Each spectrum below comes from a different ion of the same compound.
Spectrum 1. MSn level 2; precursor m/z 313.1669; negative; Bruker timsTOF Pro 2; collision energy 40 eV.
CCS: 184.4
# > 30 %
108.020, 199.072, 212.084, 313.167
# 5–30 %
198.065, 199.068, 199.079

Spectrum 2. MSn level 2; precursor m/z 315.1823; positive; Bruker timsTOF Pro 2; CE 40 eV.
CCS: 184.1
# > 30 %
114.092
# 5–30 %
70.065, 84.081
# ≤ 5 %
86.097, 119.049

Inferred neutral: 314.1742 from 313.1669 as [M-H]-, 314.1750 from 315.1823 as [M+H]+
Formula: C17H22N4O2
Fragments: from the [M-H]- precursor, 108.020 C4H2N3O-
Smiles: Cc1ccccc1C(=O)Nc1cnn(CCN2CCOCC2)c1
